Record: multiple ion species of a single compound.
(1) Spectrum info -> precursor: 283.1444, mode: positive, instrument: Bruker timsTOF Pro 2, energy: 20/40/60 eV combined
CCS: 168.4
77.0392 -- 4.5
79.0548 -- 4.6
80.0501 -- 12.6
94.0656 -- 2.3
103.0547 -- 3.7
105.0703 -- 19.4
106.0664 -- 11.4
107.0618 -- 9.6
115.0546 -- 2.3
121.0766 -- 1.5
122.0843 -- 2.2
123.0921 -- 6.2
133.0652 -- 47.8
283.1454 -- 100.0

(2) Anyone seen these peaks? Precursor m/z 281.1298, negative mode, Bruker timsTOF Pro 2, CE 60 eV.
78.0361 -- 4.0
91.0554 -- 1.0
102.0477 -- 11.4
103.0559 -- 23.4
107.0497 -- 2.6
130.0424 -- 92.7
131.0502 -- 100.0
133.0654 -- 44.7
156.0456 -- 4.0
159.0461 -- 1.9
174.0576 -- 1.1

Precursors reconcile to 282.1371 from 283.1444 as [M+H]+; 282.1371 from 281.1298 as [M-H]-.
formula: C17H18N2O2
fragments: from the [M-H]- precursor, 133.0654 C9H9O-, 131.0502 C9H7O-, 130.0424 C9H6O-, 103.0559 C8H7-, 102.0477 C8H6-
smiles: CC(NC(=O)C1CCc2cccc(O)c21)c1ccncc1
